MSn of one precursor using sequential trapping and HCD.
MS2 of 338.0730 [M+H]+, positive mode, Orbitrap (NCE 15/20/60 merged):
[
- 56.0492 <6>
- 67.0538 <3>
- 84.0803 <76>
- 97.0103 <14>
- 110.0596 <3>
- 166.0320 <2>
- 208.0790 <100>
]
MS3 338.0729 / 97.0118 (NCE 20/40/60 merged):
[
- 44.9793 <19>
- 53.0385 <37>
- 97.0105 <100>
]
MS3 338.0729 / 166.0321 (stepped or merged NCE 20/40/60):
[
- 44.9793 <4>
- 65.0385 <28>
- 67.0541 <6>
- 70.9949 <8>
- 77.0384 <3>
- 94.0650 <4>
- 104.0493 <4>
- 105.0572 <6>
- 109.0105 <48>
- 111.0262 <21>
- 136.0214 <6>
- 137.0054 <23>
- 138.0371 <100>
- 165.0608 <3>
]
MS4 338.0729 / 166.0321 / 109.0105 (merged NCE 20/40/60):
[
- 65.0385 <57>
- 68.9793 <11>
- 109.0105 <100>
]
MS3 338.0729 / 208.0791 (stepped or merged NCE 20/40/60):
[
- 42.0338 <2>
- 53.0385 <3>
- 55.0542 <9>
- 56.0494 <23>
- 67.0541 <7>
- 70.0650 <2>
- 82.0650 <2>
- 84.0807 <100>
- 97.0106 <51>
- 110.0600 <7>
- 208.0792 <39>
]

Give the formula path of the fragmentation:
C15H17ClN3O2S+, minus C7H9ClN2O gives C8H8NOS+, minus C2H3NO gives C6H5S+
C15H17ClN3O2S+, minus C4H3ClN2O gives C11H14NOS+
{"formula": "C15H16ClN3O2S", "smiles": "O=C(Cc1cccs1)N1CCCC(Oc2ncc(Cl)cn2)C1"}
